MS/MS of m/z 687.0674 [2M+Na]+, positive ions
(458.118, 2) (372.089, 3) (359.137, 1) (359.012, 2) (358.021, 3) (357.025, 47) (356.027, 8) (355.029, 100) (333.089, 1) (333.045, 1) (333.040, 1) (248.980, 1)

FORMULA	C16H13ClN2O2S
INSTRUMENT	Bruker timsTOF Pro 2
COLLISION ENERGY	40 eV
CCS	254.4
